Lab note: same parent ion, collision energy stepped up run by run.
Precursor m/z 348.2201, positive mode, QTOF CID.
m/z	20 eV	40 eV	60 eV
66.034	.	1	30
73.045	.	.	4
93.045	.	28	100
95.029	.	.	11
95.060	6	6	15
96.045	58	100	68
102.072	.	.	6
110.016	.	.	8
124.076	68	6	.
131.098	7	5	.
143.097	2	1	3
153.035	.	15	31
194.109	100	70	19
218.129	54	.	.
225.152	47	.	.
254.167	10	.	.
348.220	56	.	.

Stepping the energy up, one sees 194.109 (C10H13FN3+) lose its lead to 93.045 (C5H5N2+).
What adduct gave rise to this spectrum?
[M+H]+
Which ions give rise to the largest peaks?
254.167 C13H21FN3O+; 225.152 C11H18FN4+; 218.129 C12H16N3O+; 194.109 C10H13FN3+; 124.076 C7H10NO+; 96.045 C5H6NO+; 95.060 C5H7N2+; 95.029 C6H4F+
Deduce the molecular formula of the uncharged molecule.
C18H26FN5O
Connectivity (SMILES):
CCc1noc(C)c1CN(C)CC1CC(F)CN1Cc1cncnc1
